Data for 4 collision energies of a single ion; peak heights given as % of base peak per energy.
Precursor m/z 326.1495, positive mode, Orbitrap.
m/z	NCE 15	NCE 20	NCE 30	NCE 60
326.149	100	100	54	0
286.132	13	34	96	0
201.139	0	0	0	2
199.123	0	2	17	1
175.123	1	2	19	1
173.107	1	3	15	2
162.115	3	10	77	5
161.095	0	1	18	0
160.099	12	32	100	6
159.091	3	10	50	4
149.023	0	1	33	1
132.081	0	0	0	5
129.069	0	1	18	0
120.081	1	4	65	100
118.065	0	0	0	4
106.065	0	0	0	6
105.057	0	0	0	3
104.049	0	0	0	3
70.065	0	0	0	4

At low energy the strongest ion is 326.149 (C18H20N3O3+), but at high energy 120.081 (C8H10N+) outgrows it.
How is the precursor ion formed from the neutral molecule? [M+H]+. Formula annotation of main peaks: 286.132 C16H18N2O3+; 199.123 C13H15N2+; 175.123 C11H15N2+; 173.107 C11H13N2+; 162.115 C10H14N2+; 160.099 C10H12N2+; 159.091 C10H11N2+; 149.023 C8H5O3+. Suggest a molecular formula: C18H19N3O3. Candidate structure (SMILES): N#CCOc1coc(CN2CCN(c3ccccc3)CC2)cc1=O.
